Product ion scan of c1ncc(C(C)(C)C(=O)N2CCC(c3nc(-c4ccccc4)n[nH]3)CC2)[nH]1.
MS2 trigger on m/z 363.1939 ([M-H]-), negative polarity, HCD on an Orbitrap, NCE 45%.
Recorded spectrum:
227.1295:999[C13H15N4-] 363.1936:545[C20H23N6O-] 198.1028:404[C12H12N3-] 170.0717:164[C10H8N3-]
